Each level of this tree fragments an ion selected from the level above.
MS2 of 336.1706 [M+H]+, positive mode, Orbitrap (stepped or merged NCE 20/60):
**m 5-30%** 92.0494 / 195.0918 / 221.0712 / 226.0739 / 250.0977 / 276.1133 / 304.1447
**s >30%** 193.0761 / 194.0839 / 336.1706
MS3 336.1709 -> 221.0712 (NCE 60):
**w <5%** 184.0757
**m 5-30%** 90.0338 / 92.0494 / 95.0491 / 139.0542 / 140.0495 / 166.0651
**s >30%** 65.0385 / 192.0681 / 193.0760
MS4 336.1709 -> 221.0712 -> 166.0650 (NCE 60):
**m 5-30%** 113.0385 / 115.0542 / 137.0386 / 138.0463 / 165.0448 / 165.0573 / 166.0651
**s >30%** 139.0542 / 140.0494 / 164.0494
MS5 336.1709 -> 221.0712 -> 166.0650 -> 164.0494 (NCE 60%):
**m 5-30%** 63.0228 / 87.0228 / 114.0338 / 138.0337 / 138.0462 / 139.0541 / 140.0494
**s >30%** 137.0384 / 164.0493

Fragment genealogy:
C20H22N3O2+ -(C6H13NO)-> C14H9N2O+ -(C2HNO)-> C12H8N+ -(H2)-> C12H6N+
formula: C20H21N3O2
smiles: COC1CCCN(C(=O)c2ccc(-n3cnc4ccccc43)cc2)C1
